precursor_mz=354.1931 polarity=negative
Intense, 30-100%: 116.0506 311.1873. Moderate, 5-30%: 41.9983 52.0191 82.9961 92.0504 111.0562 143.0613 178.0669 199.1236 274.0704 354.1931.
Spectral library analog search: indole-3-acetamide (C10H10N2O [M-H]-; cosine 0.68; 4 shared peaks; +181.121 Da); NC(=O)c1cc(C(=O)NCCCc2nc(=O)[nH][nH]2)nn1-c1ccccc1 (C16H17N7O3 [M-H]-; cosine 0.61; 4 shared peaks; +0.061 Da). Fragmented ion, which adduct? [M-H]-. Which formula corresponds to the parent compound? C19H25N5O2. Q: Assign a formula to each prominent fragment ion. 311.1873 C18H23N4O-; 199.1236 C13H15N2-; 143.0613 C9H7N2-; 111.0562 C5H7N2O-; 41.9983 CNO-. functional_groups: amide, urea, benzene ring, pyrrolidine, pyrazole. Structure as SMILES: CC(C)(C)c1nn(-c2ccccc2)cc1C(=O)NC1CCN(C(N)=O)C1. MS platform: Orbitrap ID-X, MSn scans merged into one pseudo-MS2. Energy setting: merged NCE 20/30/40/60.
